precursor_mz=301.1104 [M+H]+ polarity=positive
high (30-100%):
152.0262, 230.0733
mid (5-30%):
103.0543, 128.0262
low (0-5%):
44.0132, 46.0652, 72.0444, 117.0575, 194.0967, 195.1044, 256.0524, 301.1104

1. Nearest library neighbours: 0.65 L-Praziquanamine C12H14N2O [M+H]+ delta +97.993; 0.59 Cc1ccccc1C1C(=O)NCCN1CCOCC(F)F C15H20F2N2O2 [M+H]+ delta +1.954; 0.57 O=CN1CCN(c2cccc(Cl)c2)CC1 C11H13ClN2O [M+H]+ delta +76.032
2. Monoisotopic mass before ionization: 300.1029
3. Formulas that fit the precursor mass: C17H17ClN2O (+0.6 ppm), C11H18F2O7 (+3.5 ppm), C9H15F3N4O4 (-4.7 ppm); 21 CHNOPSFCl formulas within 5 ppm
4. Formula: C17H17ClN2O
5. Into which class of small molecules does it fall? Benzoxazines
6. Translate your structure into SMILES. c1cc2c(cc1Cl)C(C)(c1ccccc1)OC(=NCC)N2
7. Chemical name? 6-chloro-N-ethyl-4-methyl-4-phenyl-3,1-benzoxazin-2-amine
8. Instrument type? Orbitrap ID-X
9. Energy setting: NCE 30%
